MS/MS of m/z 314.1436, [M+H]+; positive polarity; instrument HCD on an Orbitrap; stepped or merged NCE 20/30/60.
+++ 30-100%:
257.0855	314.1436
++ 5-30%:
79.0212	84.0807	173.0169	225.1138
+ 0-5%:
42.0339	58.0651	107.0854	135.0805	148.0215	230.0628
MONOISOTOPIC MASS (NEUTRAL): 313.1361. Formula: C16H19N5S. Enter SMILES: Cc1nc(N2CCN(C)CC2)nc2c1Nc1ccccc1S2.
